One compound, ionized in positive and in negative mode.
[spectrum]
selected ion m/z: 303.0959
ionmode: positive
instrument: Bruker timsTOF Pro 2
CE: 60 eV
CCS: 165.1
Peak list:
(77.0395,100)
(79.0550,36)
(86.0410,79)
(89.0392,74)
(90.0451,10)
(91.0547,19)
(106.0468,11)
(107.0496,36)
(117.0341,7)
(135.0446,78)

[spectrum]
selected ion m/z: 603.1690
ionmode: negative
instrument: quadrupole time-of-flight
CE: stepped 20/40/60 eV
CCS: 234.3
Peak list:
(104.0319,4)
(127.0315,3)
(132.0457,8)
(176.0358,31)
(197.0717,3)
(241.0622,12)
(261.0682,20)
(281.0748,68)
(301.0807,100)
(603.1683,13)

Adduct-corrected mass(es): 302.0886 from 303.0959 as [M+H]+; 302.0881 from 603.1690 as [2M-H]-.
- Formula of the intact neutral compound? C13H13F3N2O3
- Annotated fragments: from the [M+H]+ precursor, 135.0446 C8H7O2+, 107.0496 C7H7O+, 106.0468 C4H6F2N+, 91.0547 C7H7+, 86.0410 C4H5FN+
- Any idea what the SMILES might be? O=C(NCc1cccc(C(=O)O)c1)NC1CC1C(F)(F)F
- Molecule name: rac-3-[({[(1R,2R)-2-(trifluoromethyl)cyclopropyl]carbamoyl}amino)methyl]benzoic acid
